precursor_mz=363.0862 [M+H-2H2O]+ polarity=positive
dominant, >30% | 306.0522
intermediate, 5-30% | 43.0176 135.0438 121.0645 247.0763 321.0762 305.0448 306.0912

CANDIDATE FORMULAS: C21H18O8 (-0.3 ppm), C21H22Cl2F2O (-3.8 ppm), C22H20ClFN2S (-4.8 ppm); 106 CHNOPSFCl formulas within 5 ppm
FORMULA: C21H18O8
PRECURSOR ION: C21H15O6+
FRAGMENTS: 321.0762 C19H13O5+, 306.0522 C18H10O5+, 305.0448 C18H9O5+, 135.0438 C8H7O2+, 121.0645 C8H9O+, 43.0176 C2H3O+
DIAGNOSTIC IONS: 135.0438 = methylenedioxybenzyl or methoxybenzoyl
NP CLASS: Polyketides; Polycyclic aromatic polyketides
NAME: Daunomycinone
SMILES: COc1cccc2c1C(=O)c1c(O)c3c(c(O)c1C2=O)CC(O)(C(C)=O)CC3O
INSTRUMENT: Orbitrap ID-X
COLLISION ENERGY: NCE 60%
